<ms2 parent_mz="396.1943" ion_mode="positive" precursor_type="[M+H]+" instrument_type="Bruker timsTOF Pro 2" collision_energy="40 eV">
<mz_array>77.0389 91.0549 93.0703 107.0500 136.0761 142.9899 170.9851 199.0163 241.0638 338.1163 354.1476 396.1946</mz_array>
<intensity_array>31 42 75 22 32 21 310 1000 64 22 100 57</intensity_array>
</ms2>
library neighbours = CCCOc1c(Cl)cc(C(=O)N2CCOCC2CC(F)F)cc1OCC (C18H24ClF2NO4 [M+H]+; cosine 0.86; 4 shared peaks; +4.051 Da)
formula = C21H30ClNO4
neutral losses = C3H6 (propene) to 354.1476
diagnostic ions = 77.0389 = phenyl
smiles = CCCOc1c(Cl)cc(C(=O)N2CCC3(CC(OCC)C3)C2)cc1OCC
